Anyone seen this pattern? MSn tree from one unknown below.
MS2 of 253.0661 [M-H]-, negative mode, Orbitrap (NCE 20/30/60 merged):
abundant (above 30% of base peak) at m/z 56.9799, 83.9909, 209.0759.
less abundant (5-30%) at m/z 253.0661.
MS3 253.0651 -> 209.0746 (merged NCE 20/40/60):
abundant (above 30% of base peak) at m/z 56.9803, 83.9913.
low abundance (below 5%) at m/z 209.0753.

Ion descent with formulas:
C11H13N2O3S- -(CO2)-> C10H13N2OS-
FORMULA: C11H14N2O3S
SMILES: O=C(O)CC1CCCCN1C(=O)c1cncs1
